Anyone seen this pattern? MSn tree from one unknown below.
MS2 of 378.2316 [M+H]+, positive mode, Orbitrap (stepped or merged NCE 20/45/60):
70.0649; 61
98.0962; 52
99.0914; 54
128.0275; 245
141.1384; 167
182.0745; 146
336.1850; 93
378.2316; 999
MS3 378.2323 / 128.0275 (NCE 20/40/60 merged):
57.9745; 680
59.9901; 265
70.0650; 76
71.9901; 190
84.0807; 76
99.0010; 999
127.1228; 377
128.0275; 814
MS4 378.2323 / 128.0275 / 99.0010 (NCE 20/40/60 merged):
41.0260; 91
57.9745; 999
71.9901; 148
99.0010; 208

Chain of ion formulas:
C19H32N5OS+, minus C15H26N2O gives C4H6N3S+, minus CH3N gives C3H3N2S+
{"formula": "C19H31N5OS", "name": "1-(4-{[1-(5-methyl-1,3,4-thiadiazol-2-yl)piperidin-4-yl]oxy}but-2-yn-1-yl)-4-(propan-2-yl)piperazine", "smiles": "Cc1nnc(N2CCC(OCC#CCN3CCN(C(C)C)CC3)CC2)s1"}
